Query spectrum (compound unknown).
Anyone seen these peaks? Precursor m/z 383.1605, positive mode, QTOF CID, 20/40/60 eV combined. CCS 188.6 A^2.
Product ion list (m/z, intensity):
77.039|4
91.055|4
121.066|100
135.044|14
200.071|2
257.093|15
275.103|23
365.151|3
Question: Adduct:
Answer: [M+H]+
Question: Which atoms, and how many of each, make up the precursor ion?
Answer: C21H23N2O5+
Question: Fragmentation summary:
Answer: 275.103 C14H15N2O4+; 257.093 C14H13N2O3+; 135.044 C8H7O2+; 121.066 C8H9O+; 91.055 C7H7+
Question: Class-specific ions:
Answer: 121.066 = methoxybenzyl, 91.055 = benzyl/tropylium, 77.039 = phenyl
Question: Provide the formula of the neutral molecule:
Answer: C21H22N2O5
Question: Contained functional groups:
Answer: carboxylic acid; amide; lactam; methoxy; benzene ring
Question: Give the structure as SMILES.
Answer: COc1ccc(CN2CC(C(=O)NCc3cccc(C(=O)O)c3)CC2=O)cc1
